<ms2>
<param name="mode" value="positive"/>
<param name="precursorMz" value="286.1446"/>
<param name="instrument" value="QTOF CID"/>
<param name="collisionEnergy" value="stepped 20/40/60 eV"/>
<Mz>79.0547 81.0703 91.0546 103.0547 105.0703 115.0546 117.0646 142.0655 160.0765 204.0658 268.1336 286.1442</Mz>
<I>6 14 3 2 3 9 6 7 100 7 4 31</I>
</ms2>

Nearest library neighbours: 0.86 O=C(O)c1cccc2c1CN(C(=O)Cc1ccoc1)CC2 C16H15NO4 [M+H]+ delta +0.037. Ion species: [M+H]+. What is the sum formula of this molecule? C17H19NO3. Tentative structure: O=C(O)c1cccc2c1CN(C(=O)C1CC=CCC1)CC2.
